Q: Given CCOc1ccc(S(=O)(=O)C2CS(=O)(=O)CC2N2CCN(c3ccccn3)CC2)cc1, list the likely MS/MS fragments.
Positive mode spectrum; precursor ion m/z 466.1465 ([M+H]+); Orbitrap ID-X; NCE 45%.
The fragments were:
strong (>30%): 121.0761 147.0918
medium (5-30%): 190.1343 213.0585 95.0603
weak (<5%): 185.0271 122.0726 164.1185
